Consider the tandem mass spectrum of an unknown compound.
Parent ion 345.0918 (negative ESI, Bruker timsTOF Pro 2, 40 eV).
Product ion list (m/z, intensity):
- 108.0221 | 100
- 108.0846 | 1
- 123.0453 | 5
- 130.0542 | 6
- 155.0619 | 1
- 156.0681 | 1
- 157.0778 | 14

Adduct [M-H]- -> M = 345.0918 + 1.0073 = 346.0991 Da
10 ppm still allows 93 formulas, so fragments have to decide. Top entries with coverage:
C15H12F2N6O2 +0.3 ppm, 100%
C10H18N8O2S2 -1.0 ppm, 100%
C17H18N2O4S +1.0 ppm, 100%
C16H16FN4O2P -1.2 ppm, 100%
C12H13F3N6O3 -3.0 ppm, 100%
Spectrum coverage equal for C17H18N2O4S and C15H12F2N6O2. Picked C17H18N2O4S, +1.0 ppm, RDBE 10.
So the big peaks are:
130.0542 C8H6N2-, loss of C9H11O4S
123.0453 C7H7O2-, loss of C10H10N2O2S
108.0221 C6H4O2-, loss of C11H13N2O2S
Likely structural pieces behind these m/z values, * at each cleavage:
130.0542 *Nc1ccc(CC#N)cc1
123.0453 *Oc1ccc(OC)cc1
108.0221 *Oc1ccc(O*)cc1
The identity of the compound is COc1ccc(OCCS(=O)(=O)Nc2ccc(CC#N)cc2)cc1, formula C17H18N2O4S.
